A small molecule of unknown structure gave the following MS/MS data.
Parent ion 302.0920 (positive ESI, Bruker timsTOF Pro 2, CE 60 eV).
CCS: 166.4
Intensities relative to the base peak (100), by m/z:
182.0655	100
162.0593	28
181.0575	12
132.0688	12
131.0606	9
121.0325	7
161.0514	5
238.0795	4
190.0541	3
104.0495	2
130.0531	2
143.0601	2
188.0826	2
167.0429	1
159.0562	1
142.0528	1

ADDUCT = [M+H]+
FORMULA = C13H11F4N3O
SMILES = c1cc2c(cc1C(=O)N1CC(F)(F)C1)nc(C(F)F)n2C
